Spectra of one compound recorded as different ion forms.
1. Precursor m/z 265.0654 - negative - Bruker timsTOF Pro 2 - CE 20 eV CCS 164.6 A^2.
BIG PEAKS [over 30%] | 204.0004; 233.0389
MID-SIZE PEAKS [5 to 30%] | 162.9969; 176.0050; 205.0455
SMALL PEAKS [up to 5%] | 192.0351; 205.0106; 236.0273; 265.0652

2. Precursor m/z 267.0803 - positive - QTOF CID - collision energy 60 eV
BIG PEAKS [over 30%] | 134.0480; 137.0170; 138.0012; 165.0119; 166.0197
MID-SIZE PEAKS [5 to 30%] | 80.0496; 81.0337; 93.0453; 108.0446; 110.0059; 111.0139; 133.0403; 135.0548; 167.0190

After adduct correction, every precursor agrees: 266.0727 from 265.0654 as [M-H]-, 266.0730 from 267.0803 as [M+H]+.
Formula	C12H14N2O3S
Fragments	from the [M+H]+ precursor, 166.0197 C7H6N2OS+, 165.0119 C7H5N2OS+, 137.0170 C6H5N2S+, 135.0548 C7H7N2O+, 134.0480 C7H6N2O+
Smiles	CCOc1ccc2[nH]c(SCC(=O)OC)nc2c1
